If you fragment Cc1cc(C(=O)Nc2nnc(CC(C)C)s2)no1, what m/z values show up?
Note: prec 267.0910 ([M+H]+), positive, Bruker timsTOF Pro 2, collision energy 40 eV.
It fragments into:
above 30% of base peak: 142.008 [C4H4N3OS+] / 184.055 [C7H10N3OS+] | 5-30%: 74.006 / 84.081 / 141.049 [C6H9N2S+] | below 5%: 69.009 / 99.002 [C3H3N2S+] / 100.981 / 110.024 [C5H4NO2+] / 116.054 / 141.000 / 186.051
